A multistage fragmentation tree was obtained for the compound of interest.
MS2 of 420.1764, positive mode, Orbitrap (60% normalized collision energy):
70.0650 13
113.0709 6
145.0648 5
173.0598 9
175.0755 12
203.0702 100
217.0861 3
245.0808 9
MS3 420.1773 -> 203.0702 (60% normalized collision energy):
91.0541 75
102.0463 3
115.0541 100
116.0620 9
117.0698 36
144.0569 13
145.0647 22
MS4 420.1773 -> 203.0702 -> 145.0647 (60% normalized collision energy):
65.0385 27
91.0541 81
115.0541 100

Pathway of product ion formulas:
C20H26N3O7+ -(C8H15N3O4)-> C12H11O3+ -(C2H2O2)-> C10H9O+
Which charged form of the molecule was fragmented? [M+H]+. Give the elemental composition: C20H25N3O7. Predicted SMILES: O=c1cc(C)c2cc(CCC(=O)NC(CCCNC(N)=O)C(=O)O)c(OC)cc2o1. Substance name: EiM08-08815.
